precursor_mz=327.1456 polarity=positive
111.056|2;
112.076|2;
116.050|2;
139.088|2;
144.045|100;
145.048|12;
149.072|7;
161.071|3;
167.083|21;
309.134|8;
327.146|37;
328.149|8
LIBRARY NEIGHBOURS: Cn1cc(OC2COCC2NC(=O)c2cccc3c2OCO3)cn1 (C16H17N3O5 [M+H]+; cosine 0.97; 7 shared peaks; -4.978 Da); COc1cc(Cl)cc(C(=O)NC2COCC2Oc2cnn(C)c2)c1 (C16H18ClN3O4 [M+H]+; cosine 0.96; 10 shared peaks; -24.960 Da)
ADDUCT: [M+H]+
FORMULA: C17H18N4O3
NEUTRAL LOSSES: H2O (water) to 309.134
SMILES: Cc1cc(C#N)ccc1C(=O)NC1COCC1Oc1cnn(C)c1
NAME: 4-cyano-2-methyl-N-[(3S,4S)-4-[(1-methyl-1H-pyrazol-4-yl)oxy]oxolan-3-yl]benzamide
INSTRUMENT: Bruker timsTOF Pro 2
COLLISION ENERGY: 20 eV
CCS: 185.1
